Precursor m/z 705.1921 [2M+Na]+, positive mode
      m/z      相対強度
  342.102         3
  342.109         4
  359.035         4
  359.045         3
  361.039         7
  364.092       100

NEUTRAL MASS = 341.1012
FORMULA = C17H15N3O5
PRECURSOR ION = C34H30N6NaO10+
INSTRUMENT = Bruker timsTOF Pro 2
COLLISION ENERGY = 20 eV
CCS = 243.5
